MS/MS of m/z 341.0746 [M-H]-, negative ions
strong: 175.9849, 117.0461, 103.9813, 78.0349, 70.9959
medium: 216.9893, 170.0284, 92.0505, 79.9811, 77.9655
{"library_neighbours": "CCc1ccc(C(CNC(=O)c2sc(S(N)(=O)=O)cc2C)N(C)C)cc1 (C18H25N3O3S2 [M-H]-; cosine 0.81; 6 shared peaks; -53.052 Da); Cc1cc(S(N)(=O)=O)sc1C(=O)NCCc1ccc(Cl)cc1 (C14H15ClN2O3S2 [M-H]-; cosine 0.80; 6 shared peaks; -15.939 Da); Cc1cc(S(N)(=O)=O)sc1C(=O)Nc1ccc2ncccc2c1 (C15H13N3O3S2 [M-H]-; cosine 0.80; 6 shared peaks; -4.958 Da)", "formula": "C13H18N4O3S2", "fragments": "175.9849 C5H6NO2S2-, 92.0505 C6H6N-, 78.0349 C5H4N-", "smiles": "S(N)(=O)(=O)c1cc(C)c(C(=O)NCCCn2ccnc2C)s1", "instrument": "Orbitrap ID-X", "collision_energy": "60% (normalized)"}
